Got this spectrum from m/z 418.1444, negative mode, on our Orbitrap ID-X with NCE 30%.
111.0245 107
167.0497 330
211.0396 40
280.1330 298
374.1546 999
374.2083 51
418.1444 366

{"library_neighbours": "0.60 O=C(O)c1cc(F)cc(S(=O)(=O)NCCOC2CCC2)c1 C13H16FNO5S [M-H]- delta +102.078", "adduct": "[M-H]-", "candidate_formulas": "C20H25N3O5S (+0.4 ppm), C15H32Cl2N3O4P (+2.2 ppm), C15H20F3N7O4 (-2.9 ppm), C25H22FNO4 (-3.8 ppm); 72 CHNOPSFCl formulas within 5 ppm", "formula": "C25H22FNO4", "fragments": "374.1546 C24H21FNO2-, 280.1330 C18H18NO2-, 167.0497 C12H7O-", "smiles": "O=C(O)c1ccc(CN(CC2CC2)C(=O)c2ccc(Oc3ccccc3F)cc2)cc1"}
